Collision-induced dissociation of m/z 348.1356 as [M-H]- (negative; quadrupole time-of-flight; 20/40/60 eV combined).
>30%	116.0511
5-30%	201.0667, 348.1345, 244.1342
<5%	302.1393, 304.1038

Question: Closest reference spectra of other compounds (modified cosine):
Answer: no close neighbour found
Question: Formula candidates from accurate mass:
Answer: C20H19N3O3 (+0.7 ppm), C10H17F2N9O3 (+1.8 ppm), C18H16FN7 (-6.4 ppm), C10H20ClF4N7 (+6.9 ppm); 65 CHNOPSFCl formulas within 10 ppm
Question: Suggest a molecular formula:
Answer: C20H19N3O3
Question: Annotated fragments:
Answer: 201.0667 C11H9N2O2-; 116.0511 C8H6N-
Question: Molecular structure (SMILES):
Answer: COC(=O)c1cc(C(=O)Nc2c(C)cccc2C)n(-c2ccccc2)n1
